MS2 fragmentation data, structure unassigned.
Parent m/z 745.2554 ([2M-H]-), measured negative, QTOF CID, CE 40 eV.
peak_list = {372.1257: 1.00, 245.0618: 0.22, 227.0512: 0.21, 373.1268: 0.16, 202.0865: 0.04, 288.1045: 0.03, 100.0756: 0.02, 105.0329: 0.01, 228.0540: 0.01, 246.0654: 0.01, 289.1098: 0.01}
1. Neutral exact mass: 373.1326
2. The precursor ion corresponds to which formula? C40H39F2N2O10-
3. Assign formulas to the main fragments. 372.1257 C20H19FNO5-; 227.0512 C14H8FO2-; 202.0865 C12H12NO2-
4. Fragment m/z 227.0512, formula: C14H8FO2-
5. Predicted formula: C20H20FNO5
6. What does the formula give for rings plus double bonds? 11
7. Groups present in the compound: carboxylic acid, amide, benzene ring, morpholine, aryl fluoride
8. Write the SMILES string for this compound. O=C(O)CC1CN(C(=O)c2ccccc2OCc2ccc(F)cc2)CCO1
